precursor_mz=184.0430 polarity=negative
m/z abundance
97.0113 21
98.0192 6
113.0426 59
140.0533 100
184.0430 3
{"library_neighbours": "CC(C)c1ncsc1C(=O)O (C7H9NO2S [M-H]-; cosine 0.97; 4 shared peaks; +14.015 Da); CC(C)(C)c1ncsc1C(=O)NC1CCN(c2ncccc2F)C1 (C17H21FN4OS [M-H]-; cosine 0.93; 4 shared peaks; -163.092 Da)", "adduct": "[M-H]-", "candidate_formulas": "C5H9F2NO4 (+1.7 ppm), C8H11NO2S (-4.2 ppm)", "formula": "C8H11NO2S", "precursor_ion": "C8H10NO2S-", "fragments": "140.0533 C7H10NS-", "smiles": "CC(C)(C)c1ncsc1C(=O)O", "instrument": "Orbitrap ID-X", "collision_energy": "stepped or merged NCE 15/20/60"}
